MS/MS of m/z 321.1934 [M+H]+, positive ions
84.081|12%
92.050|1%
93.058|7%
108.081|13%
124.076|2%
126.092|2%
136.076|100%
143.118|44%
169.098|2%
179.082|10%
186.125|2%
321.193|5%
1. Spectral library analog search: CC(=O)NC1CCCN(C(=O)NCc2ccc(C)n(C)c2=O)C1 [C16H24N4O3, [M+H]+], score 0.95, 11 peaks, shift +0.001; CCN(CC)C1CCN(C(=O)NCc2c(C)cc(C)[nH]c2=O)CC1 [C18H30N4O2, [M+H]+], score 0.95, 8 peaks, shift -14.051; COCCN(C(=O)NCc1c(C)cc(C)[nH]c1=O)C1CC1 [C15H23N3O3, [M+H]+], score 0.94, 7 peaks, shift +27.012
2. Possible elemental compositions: C16H24N4O3 (+4.0 ppm), C14H26F2N4S (+4.7 ppm), C11H24F4N4O2 (+8.1 ppm); 20 CHNOPSFCl formulas within 10 ppm
3. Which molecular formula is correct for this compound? C16H24N4O3
4. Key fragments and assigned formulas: 179.082 C9H11N2O2+; 143.118 C7H15N2O+; 136.076 C8H10NO+; 108.081 C7H10N+; 84.081 C5H10N+
5. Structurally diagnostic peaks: 84.081 = tetrahydropyridinium (piperidine type)
6. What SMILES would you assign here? CC(=O)NC1CCCN(C(=O)NCc2c(C)cc(C)[nH]c2=O)C1
7. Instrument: Bruker timsTOF Pro 2
8. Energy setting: 20/40/60 eV combined
